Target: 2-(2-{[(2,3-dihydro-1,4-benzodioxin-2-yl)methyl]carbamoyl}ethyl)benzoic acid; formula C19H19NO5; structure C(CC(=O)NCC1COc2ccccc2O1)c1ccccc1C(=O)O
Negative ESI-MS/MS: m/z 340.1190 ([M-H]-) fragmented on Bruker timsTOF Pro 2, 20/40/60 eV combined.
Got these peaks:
• 103.0543 -> I=3
• 108.0212 -> I=16
• 109.0290 -> I=100
• 131.0500 -> I=9
• 148.0770 -> I=59
• 164.0721 -> I=5
• 296.1289 -> I=44
• 340.1192 -> I=86
